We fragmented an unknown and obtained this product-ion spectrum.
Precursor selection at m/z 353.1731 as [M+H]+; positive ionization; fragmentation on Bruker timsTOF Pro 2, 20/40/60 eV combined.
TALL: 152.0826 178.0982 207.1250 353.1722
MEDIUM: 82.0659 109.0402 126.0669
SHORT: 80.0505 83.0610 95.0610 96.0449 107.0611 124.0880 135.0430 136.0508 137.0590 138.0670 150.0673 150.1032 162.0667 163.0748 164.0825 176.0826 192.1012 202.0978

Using [M+H]+, the arithmetic 353.1731 - 1.0073 gives 352.1658 Da for M.
Mass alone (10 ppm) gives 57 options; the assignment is C18H20N6O2, error +3.0 ppm, RDBE 12.
Fragment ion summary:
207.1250 C10H15N4O+, loss of C8H6N2O
178.0982 C9H12N3O+, loss of C9H9N3O
152.0826 C7H10N3O+, loss of C11H11N3O
150.0673 C7H8N3O+, loss of C11H13N3O
126.0669 C5H8N3O+, loss of C13H13N3O
109.0402 C5H5N2O+, loss of C13H16N4O
82.0659 C5H8N+, loss of C13H13N5O2
Cleavage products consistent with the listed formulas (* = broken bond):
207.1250 *CN1CCN(c2nccc(OC)n2)CC1
178.0982 *CCN(CC*)c1nccc(OC)n1
126.0669 *N(*)c1nccc(OC)n1
109.0402 *c1nccc(OC)n1
Hit: 2-{[4-(4-methoxypyrimidin-2-yl)piperazin-1-yl]methyl}-3,4-dihydroquinazolin-4-one, C18H20N6O2, COc1ccnc(N2CCN(Cc3nc4ccccc4c(=O)[nH]3)CC2)n1
